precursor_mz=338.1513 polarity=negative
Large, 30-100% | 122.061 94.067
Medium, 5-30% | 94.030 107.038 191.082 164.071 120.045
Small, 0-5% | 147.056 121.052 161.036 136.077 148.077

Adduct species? [M-H]-. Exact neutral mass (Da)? 339.1583. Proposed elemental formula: C19H21N3O3. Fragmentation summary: 122.061 C7H8NO-; 94.067 C6H8N-; 94.030 C5H4NO-. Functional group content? amide, benzene ring, pyridine, piperazine. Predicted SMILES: CCc1cc(C(=O)N2CCN(C(=O)c3ccccc3)CC2)cc(=O)[nH]1. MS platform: Bruker timsTOF Pro 2. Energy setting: 60 eV. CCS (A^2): 194.2.
